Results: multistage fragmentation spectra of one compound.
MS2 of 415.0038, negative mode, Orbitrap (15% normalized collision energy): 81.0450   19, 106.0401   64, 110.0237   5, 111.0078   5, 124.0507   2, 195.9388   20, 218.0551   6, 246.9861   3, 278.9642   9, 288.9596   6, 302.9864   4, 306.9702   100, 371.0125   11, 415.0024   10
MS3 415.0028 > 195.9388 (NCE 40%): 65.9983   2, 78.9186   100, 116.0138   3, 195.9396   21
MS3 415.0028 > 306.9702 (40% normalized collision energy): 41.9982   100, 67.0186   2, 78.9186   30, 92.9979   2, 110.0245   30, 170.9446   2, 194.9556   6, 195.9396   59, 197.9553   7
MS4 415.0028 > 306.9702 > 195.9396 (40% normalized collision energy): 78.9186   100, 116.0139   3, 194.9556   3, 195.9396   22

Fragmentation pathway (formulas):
C17H12BrN4O4- -(C5H4N2O)-> C12H8BrN2O3- -(C5H5NO2)-> C7H3BrNO-
1. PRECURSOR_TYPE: [M-H]-
2. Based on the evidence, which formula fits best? C17H13BrN4O4
3. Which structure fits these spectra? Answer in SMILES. N(=Cc1cc(Br)ccc1OC(=O)c1ccco1)NC(=O)c1cc(C)[nH]n1
4. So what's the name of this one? 4-bromo-2-[(E)-{2-[(3-methyl-1H-pyrazol-5-yl)carbonyl]hydrazinylidene}methyl]phenyl furan-2-carboxylate
